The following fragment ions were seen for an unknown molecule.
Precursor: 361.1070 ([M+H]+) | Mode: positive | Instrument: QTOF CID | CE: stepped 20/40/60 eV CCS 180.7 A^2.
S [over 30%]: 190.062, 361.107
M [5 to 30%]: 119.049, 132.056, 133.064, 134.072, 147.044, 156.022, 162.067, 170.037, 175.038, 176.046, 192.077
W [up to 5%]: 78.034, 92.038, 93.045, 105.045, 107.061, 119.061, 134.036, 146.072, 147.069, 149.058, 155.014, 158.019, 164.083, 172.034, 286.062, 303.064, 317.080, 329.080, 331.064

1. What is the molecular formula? C17H17ClN4O3
2. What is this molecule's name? N-(3-chloro-4-methoxyphenyl)-4-methoxy-N,1-dimethyl-1H-pyrazolo[3,4-b]pyridine-5-carboxamide
3. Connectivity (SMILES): COc1ccc(N(C)C(=O)c2cnc3c(cnn3C)c2OC)cc1Cl
